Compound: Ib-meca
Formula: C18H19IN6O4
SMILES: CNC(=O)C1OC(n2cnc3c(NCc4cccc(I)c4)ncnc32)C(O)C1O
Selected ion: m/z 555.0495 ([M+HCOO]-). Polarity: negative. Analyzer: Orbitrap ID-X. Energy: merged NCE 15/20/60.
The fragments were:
| m/z | rel. int. | ion |
|---|---|---|
| 126.905 | 100 | I- |
| 133.039 | 40 | C5H3N5- |
| 222.077 | 3 |  |
| 349.989 | 62 |  |
| 509.042 | 57 | C18H18IN6O4- |
